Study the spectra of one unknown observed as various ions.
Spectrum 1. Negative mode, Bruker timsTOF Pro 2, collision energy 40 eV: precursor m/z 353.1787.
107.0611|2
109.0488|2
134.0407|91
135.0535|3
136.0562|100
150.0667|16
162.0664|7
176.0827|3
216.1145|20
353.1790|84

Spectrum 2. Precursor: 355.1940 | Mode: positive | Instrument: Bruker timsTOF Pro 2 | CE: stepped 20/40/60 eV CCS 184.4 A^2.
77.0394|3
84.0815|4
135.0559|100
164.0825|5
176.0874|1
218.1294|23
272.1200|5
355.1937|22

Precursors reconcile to 354.1860 from 353.1787 as [M-H]-, 354.1867 from 355.1940 as [M+H]+.
{"formula": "C20H23FN4O", "fragments": "from the [M+H]+ precursor, 218.1294 C12H16N3O+; 164.0825 C8H10N3O+; 135.0559 C7H7N2O+; 84.0815 C5H10N+", "name": "1-(1-{1H,4H,5H,6H-cyclopenta[c]pyrazole-3-carbonyl}piperidin-4-yl)-5-fluoro-2,3-dihydro-1H-indole", "smiles": "O=C(c1n[nH]c2c1CCC2)N1CCC(N2CCc3cc(F)ccc32)CC1"}
